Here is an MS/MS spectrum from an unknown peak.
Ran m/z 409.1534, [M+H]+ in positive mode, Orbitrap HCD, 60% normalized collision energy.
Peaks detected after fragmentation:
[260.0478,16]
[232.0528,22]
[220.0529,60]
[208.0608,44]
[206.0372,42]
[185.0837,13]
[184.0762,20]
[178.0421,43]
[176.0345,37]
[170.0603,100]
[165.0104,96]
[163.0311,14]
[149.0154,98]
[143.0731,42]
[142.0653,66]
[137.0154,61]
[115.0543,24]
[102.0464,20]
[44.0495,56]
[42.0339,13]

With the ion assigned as [M+H]+, the free molecule has mass 409.1534 - 1.0073 = 408.1461.
Only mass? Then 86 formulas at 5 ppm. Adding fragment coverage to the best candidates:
C20H21N6O2P -0.6 ppm, 89%
C16H18F2N8O3 -2.1 ppm, 95%
C20H25ClN2O5 +2.3 ppm, 100%
Since C20H25ClN2O5 explains more fragment intensity than any rival, it was chosen (+2.3 ppm, RDBE 9).
Main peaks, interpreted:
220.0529 C12H11ClNO+, loss of C8H15NO4
208.0608 C10H10NO4+, loss of C10H16ClNO
206.0372 C11H9ClNO+, loss of C9H17NO4
178.0421 C10H9ClN+, loss of C10H17NO5
170.0603 C11H8NO+, loss of C9H18ClNO4
142.0653 C10H8N+, loss of C10H18ClNO5
44.0495 C2H6N+, loss of C18H20ClNO5
Answer: Levamlodipine; C20H25ClN2O5; CCOC(=O)C1=C(COCCN)NC(C)=C(C(=O)OC)C1c1ccccc1Cl
